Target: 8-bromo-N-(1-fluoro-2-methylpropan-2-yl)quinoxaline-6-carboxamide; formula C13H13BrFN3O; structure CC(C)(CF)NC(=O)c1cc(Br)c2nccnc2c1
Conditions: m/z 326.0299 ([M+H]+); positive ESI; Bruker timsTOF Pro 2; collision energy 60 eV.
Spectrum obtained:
- 76.032 -> I=0.05
- 90.034 -> I=0.04
- 100.018 -> I=0.17
- 101.026 -> I=0.05
- 102.035 -> I=0.62 [C4H5FNO+]
- 103.033 -> I=0.07
- 103.042 -> I=0.35
- 117.045 -> I=0.13
- 127.029 -> I=0.29 [C8H3N2+]
- 128.038 -> I=0.50
- 129.045 -> I=0.97 [C8H5N2+]
- 130.053 -> I=1.00
- 179.946 -> I=0.18
- 206.956 -> I=0.71
- 207.955 -> I=0.06
- 208.971 -> I=0.78 [C8H6BrN2+]
- 234.952 -> I=0.10 [C9H4BrN2O+]
- 234.965 -> I=0.07
- 251.975 -> I=0.04 [C9H7BrN3O+]
